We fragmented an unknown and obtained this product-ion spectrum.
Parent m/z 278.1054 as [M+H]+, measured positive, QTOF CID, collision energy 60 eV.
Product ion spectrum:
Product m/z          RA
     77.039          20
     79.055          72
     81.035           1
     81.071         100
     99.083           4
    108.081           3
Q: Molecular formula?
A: C11H19NO5S
Q: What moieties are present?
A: carboxylic acid; sulfonamide
Q: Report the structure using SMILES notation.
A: O=S(=O)(NC1CCC(C(=O)O)CC1)C1CCOC1
